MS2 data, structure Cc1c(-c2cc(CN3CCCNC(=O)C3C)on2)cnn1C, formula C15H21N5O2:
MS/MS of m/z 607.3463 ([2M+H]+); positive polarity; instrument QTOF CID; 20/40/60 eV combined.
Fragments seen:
picco 304.177: 100; picco 233.140: 57; picco 276.182: 38; picco 148.088: 22; picco 219.125: 7; picco 113.108: 3; picco 176.083: 3
